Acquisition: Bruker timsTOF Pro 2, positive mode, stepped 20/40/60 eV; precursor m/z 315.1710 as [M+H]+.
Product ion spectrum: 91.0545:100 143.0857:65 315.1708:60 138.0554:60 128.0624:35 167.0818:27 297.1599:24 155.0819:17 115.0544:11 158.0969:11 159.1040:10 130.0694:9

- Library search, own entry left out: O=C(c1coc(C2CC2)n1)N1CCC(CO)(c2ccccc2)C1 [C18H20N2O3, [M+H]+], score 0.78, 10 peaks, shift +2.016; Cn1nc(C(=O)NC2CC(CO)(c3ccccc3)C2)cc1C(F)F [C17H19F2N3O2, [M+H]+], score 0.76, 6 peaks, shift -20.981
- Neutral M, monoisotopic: 314.1630
- Candidate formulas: C13H25F3N2OS (-0.8 ppm), C15H23FN2O4 (-1.5 ppm), C18H22N2O3 (+2.2 ppm), C15H29ClF2S (-3.0 ppm); 36 CHNOPSFCl formulas within 10 ppm
- Empirical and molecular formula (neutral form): C18H22N2O3
- Fragment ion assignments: 297.1599 C18H21N2O2+; 167.0818 C8H11N2O2+; 155.0819 C7H11N2O2+; 143.0857 C11H11+; 138.0554 C7H8NO2+; 128.0624 C10H8+; 115.0544 C9H7+; 91.0545 C7H7+
- Can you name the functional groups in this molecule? amide, alcohol, benzene ring, pyrrolidine
- Top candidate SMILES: CC(C)c1cc(C(=O)N2CCC(CO)(c3ccccc3)C2)no1
- Compound: {3-phenyl-1-[5-(propan-2-yl)-1,2-oxazole-3-carbonyl]pyrrolidin-3-yl}methanol
